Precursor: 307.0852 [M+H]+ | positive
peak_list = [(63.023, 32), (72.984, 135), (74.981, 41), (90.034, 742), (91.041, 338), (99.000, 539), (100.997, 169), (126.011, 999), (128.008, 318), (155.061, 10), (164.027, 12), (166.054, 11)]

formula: C15H15ClN2O3
smiles: CC(C)OC(=O)c1ccn(Cc2ccc(Cl)cn2)c(=O)c1
name: propan-2-yl 1-[(5-chloropyridin-2-yl)methyl]-2-oxo-1,2-dihydropyridine-4-carboxylate
instrument: Bruker timsTOF Pro 2
collision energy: 60 eV
ccs: 172.7
